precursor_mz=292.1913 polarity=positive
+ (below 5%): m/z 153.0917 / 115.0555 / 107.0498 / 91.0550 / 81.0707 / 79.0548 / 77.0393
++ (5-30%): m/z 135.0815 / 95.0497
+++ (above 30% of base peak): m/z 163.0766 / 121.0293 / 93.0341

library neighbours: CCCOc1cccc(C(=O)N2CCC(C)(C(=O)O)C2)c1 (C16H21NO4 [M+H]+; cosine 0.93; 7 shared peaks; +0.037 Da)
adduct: [M+H]+
neutral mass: 291.1834
candidate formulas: C14H26FNO4 (-1.9 ppm), C17H25NO3 (+2.0 ppm), C15H22FN5 (-6.5 ppm), C10H22FN7O2 (+7.3 ppm); 9 CHNOPSFCl formulas within 10 ppm
formula: C17H25NO3
fragments: 163.0766 C10H11O2+, 121.0293 C7H5O2+, 93.0341 C6H5O+
diagnostic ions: 77.0393 = phenyl
rdbe: 6
smiles: CCCOc1cccc(C(=O)NCC2(COC)CCC2)c1
instrument: Bruker timsTOF Pro 2
collision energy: 40 eV
ccs: 175.6
